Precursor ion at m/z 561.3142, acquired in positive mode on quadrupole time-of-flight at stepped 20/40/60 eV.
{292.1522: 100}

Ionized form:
[2M+Na]+
Write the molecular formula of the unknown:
C14H23NO4
Formula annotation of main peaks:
292.1522 C14H23NNaO4+
